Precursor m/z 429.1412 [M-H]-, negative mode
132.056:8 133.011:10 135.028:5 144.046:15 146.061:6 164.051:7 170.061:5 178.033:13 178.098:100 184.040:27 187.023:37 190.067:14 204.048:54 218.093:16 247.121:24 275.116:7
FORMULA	C21H23FN4O3S
FRAGMENTS	247.121 C12H15N4O2-; 218.093 C11H12N3O2-; 204.048 C11H10NOS-; 187.023 C11H7OS-; 184.040 C11H6NO2-; 178.098 C9H12N3O-; 178.033 C9H8NOS-; 144.046 C9H6NO-
SMILES	O=C(Nc1ccc(N2CCOCC2)cn1)C1CSC(Cc2ccccc2F)C(=O)N1
INSTRUMENT	Bruker timsTOF Pro 2
COLLISION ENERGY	40 eV
CCS	215.4
